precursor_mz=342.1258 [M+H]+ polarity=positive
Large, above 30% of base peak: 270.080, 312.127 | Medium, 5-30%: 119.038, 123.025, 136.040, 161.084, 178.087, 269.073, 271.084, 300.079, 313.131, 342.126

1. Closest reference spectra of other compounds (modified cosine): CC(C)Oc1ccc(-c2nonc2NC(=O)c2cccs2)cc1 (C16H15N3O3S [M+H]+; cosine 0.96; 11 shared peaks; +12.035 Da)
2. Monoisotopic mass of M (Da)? 341.1176
3. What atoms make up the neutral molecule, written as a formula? C18H16FN3O3
4. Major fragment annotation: 300.079 C15H11FN3O3+, 123.025 C7H4FO+
5. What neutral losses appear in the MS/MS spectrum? C3H6 (propene) to 300.079
6. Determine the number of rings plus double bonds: 12
7. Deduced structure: o1nc(NC(=O)c2ccc(F)cc2)c(-c2ccc(OC(C)C)cc2)n1
8. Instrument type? Bruker timsTOF Pro 2
9. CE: 20 eV
10. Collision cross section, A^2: 183.4
